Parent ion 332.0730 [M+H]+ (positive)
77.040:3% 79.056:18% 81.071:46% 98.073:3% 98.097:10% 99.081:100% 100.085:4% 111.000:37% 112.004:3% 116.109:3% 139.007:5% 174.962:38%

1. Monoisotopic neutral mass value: 331.0645
2. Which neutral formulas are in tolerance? C17H11F2NO4 (+0.3 ppm), C14H18ClNO4S (+3.7 ppm), C12H20ClF2NOS2 (+4.3 ppm); 78 CHNOPSFCl formulas within 10 ppm
3. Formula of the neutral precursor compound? C14H18ClNO4S
4. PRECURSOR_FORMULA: C14H19ClNO4S+
5. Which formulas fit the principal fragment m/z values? 174.962 C6H4ClO2S+, 99.081 C6H11O+, 81.071 C6H9+
6. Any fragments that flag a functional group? 77.040 = phenyl
7. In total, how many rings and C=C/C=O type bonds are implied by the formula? 6
8. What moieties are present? amide; sulfone; benzene ring; aryl chloride
9. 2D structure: CC(NC(=O)CS(=O)(=O)c1ccc(Cl)cc1)C1CCCO1
10. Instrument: Bruker timsTOF Pro 2
11. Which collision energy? 40 eV
12. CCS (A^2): 172.8
